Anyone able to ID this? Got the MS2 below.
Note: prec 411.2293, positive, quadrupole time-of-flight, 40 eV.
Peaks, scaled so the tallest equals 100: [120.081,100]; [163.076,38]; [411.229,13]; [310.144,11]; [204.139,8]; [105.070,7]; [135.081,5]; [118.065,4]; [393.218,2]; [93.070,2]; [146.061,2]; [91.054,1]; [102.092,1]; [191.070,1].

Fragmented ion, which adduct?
[M+H]+
From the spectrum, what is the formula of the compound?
C24H30N2O4
SMILES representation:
COc1ccc2c(c1)CC(C(=O)NCc1ccccc1CN1CCC(O)CC1)CO2
Which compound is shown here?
N-({2-[(4-hydroxypiperidin-1-yl)methyl]phenyl}methyl)-6-methoxy-3,4-dihydro-2H-1-benzopyran-3-carboxamide
